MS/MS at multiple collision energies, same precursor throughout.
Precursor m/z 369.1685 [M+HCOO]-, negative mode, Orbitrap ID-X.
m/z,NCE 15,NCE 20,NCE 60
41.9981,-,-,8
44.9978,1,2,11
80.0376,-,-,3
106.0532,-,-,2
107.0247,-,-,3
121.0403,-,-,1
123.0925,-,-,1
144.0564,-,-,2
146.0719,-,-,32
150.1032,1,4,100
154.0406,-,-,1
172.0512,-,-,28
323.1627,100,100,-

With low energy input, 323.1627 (C17H19N6O-) is the prominent product ion; with high energy input, 150.1032 (C8H12N3-) is.
Q: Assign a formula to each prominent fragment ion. 323.1627 C17H19N6O-, 172.0512 C9H6N3O-, 150.1032 C8H12N3-, 146.0719 C8H8N3-. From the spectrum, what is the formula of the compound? C17H20N6O. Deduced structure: [nH]1cc(C2CCCN(C(=O)Nc3cc(C)c4nccn4c3)C2)cn1.
